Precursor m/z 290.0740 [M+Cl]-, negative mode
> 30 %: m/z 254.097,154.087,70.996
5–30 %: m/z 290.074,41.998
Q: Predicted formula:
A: C11H17N3O2S
Q: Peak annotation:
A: 254.097 C11H16N3O2S-; 154.087 C8H12NO2-; 41.998 CNO-
Q: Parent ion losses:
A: ClH (hydrogen chloride) to 254.097
Q: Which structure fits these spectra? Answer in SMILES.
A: Cc1nnsc1C(=O)NCC1(O)CCCCC1
Q: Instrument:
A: Orbitrap ID-X
Q: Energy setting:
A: NCE 15/20/60 merged
